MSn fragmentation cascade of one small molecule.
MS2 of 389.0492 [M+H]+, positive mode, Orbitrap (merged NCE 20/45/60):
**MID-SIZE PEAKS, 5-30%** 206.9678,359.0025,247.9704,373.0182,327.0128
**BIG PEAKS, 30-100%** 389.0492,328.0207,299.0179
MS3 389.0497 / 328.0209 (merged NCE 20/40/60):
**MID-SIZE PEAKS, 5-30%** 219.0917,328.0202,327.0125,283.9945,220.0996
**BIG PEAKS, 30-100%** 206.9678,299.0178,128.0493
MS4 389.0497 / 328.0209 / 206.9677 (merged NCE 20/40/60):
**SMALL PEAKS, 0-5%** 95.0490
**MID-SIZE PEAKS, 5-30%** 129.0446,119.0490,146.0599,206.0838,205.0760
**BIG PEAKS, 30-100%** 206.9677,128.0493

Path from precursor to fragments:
C18H18BrN2O3+, minus C2H5O2 gives C16H13BrN2O+, minus C7H7NO gives C9H6BrN+
formula	C18H17BrN2O3
smiles	COc1cc(Nc2ccnc3ccc(Br)cc23)cc(OC)c1OC
name	SGC-GAK-1
